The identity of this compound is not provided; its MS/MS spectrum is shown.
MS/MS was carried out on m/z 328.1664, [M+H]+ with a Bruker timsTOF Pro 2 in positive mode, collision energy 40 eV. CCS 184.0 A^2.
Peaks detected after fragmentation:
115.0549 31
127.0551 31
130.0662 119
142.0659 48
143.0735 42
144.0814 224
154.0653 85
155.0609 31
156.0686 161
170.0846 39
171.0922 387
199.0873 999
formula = C18H21N3O3
smiles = Cc1ccc(C(=O)NC2CCC(C(=O)O)C2)cc1-c1cnn(C)c1
name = rac-(1R,3S)-3-[4-methyl-3-(1-methyl-1H-pyrazol-4-yl)benzamido]cyclopentane-1-carboxylic acid
